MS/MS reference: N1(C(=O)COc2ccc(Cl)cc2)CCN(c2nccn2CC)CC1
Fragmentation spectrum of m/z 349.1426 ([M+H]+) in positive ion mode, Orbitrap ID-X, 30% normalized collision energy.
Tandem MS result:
M/Z rel_int Annotation
110.0710 39 C5H8N3+
112.0755 23 C6H10NO+
113.0833 16 C6H11NO+
136.0868 35 C7H10N3+
203.1290 25 C11H15N4+
221.1398 45 C11H17N4O+
222.1476 100
349.1426 20 C17H22ClN4O2+
